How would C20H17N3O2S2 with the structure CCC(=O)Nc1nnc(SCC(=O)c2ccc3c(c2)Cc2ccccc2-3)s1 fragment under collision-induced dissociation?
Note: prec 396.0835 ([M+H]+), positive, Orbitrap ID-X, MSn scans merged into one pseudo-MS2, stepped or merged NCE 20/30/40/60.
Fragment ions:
[193.0647  1.00 <C14H9O+>, 165.0697  0.86 <C13H9+>, 98.0347  0.40, 173.9790  0.38 <C4H4N3OS2+>, 340.0571  0.28 <C17H14N3OS2+>, 70.0398  0.18, 230.0053  0.17 <C7H8N3O2S2+>, 43.0290  0.16, 59.9901  0.14, 164.0619  0.14 <C13H8+>, 55.0290  0.13, 179.0856  0.13 <C14H11+>, 396.0836  0.12 <C20H18N3O2S2+>, 178.0776  0.08 <C14H10+>, 57.0334  0.05 <C3H5O+>, 115.0540  0.05 <C9H7+>]
